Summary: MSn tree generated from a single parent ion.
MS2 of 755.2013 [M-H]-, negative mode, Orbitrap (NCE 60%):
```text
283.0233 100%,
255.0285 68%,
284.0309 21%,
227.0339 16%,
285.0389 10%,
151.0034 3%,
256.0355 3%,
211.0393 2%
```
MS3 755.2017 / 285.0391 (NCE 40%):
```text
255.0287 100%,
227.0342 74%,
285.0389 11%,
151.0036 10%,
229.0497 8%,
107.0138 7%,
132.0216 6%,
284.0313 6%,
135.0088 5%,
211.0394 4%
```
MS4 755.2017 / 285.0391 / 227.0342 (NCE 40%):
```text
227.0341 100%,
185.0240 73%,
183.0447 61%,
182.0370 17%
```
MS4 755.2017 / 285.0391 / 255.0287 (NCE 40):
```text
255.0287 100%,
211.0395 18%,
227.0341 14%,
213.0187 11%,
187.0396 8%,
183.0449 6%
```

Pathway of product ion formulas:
C33H39O20-, minus C18H30O14 gives C15H9O6-, minus C2H2O2 gives C13H7O4-
C33H39O20-, minus C18H30O14 gives C15H9O6-, minus CH2O gives C14H7O5-
- What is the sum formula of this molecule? C33H40O20
- Molecule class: Phenylpropanoids and polyketides > Flavonoids > Flavonoid glycosides
- Which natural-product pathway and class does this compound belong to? Shikimates and Phenylpropanoids / Flavonoids
- Give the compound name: Kaempferol 3-O-neohesperidoside 7-O-glucoside
- Proposed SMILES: CC1OC(OC2C(Oc3c(-c4ccc(O)cc4)oc4cc(OC5OC(CO)C(O)C(O)C5O)cc(O)c4c3=O)OC(CO)C(O)C2O)C(O)C(O)C1O
- Producer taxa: Blackstonia perfoliata, Allium ursinum, Allium neapolitanum
